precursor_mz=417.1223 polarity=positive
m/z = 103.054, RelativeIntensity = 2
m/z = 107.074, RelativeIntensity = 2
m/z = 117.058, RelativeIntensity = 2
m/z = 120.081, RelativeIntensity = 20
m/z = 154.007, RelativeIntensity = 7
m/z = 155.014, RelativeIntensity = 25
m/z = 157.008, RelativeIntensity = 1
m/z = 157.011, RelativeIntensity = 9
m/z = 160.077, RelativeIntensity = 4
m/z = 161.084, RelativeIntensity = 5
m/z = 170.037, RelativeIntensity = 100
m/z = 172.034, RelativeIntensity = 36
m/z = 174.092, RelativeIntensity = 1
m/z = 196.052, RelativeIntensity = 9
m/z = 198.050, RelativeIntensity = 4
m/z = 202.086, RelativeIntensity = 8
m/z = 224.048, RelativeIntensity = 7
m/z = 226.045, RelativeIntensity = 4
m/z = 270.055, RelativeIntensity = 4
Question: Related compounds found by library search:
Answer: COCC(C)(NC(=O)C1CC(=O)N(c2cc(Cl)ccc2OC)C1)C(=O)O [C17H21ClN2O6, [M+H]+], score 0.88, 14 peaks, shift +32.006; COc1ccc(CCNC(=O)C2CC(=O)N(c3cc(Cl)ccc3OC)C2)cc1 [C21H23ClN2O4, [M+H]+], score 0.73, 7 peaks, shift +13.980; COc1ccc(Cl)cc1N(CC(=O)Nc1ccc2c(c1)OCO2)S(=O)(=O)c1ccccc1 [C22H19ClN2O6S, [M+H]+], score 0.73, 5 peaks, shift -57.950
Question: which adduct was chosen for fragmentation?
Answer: [M+H]+
Question: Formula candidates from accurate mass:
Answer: C14H26ClF5N2S2 (+1.0 ppm), C27H16N2O3 (-2.6 ppm), C21H21ClN2O5 (+2.7 ppm), C20H16N8OS (-4.2 ppm), C26H21ClO3 (-7.0 ppm); 226 CHNOPSFCl formulas within 10 ppm
Question: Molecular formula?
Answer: C21H21ClN2O5
Question: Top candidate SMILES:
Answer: COc1ccc(Cl)cc1N1CC(C(=O)NC(Cc2ccccc2)C(=O)O)CC1=O
Question: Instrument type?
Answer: Bruker timsTOF Pro 2
Question: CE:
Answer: 40 eV
Question: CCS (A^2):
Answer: 194.1
